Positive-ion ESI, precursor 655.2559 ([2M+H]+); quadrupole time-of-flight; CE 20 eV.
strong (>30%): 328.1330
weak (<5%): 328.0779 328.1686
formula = C14H21N3O4S
